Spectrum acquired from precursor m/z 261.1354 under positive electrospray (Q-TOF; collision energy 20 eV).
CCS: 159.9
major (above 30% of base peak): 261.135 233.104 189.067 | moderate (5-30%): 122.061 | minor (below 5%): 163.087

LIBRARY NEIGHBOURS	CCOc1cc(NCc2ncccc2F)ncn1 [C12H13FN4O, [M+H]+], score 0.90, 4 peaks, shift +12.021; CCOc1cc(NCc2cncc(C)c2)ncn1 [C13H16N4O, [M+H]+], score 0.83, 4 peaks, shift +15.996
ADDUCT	[M+H]+
FORMULA	C13H16N4O2
PRECURSOR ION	C13H17N4O2+
FRAGMENTS	233.104 C11H13N4O2+, 122.061 C7H8NO+
GROUPS	methoxy, pyridine, pyrimidine
SMILES	CCOc1cc(NCc2cccc(OC)n2)ncn1
